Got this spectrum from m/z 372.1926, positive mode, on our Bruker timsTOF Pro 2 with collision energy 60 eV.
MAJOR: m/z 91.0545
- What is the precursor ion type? [M+H]+
- Molecular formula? C20H25N3O4
- Proposed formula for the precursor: C20H26N3O4+
- Fragmentation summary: 91.0545 C7H7+
- Which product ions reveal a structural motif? 91.0545 = benzyl/tropylium
- What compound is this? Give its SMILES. Cc1c(C(=O)N(CCC(=O)O)C2CCOCC2)cnn1Cc1ccccc1
